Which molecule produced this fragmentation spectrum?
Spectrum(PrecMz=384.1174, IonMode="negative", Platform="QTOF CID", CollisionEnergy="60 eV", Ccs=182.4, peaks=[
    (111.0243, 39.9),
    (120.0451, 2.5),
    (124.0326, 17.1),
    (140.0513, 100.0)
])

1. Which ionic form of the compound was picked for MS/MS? [M+HCOO]-
2. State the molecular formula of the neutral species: C16H16F3N3O2
3. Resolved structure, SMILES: Cc1ccncc1CNC(=O)NCc1c(F)cccc1OC(F)F
4. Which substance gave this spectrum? 1-{[2-(difluoromethoxy)-6-fluorophenyl]methyl}-3-[(4-methylpyridin-3-yl)methyl]urea
